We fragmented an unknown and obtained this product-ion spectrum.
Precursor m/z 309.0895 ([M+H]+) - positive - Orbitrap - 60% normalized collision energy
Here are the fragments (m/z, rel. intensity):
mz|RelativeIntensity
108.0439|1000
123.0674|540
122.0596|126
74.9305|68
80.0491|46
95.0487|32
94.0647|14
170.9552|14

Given [M+H]+, one obtains M = 309.0895 - 1.0073 = 308.0822 Da.
Elemental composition C14H16N2O4S (-2.8 ppm, RDBE 8), picked from 32 formulas within 5 ppm.
Working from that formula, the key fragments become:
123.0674 C7H9NO+, loss of C7H8NO3S
122.0596 C7H8NO+, loss of C7H9NO3S
108.0439 C6H6NO+, loss of C8H11NO3S
95.0487 C6H7O+, loss of C8H10N2O3S
80.0491 C5H6N+, loss of C9H11NO4S
Substructures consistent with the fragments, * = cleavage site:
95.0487 *Oc1ccc(*)cc1
Record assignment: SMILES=COc1ccc(N)cc1S(=O)(=O)Nc1ccc(OC)cc1; formula=C14H16N2O4S
